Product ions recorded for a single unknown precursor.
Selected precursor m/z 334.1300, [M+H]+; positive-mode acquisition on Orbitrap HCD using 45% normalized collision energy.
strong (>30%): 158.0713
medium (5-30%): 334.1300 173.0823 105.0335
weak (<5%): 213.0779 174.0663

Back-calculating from [M+H]+, 334.1300 - 1.0073 yields a neutral mass of 333.1227 Da.
Of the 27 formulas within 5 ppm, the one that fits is C18H15N5O2 (+0.4 ppm, RDBE 14).
Peak-by-peak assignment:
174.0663 C9H8N3O+, loss of C9H8N2O
173.0823 C9H9N4+, loss of C9H7NO2
158.0713 C9H8N3+, loss of C9H8N2O2
105.0335 C7H5O+, loss of C11H11N5O; benzoyl
Interpreted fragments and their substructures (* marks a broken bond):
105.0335 *C(=O)c1ccccc1
We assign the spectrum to N-{[3-(1-METHYL-1H-1,3-BENZODIAZOL-5-YL)-1,2,4-OXADIAZOL-5-YL]METHYL}BENZAMIDE, formula C18H15N5O2, SMILES Cn1cnc2cc(-c3noc(CNC(=O)c4ccccc4)n3)ccc21.
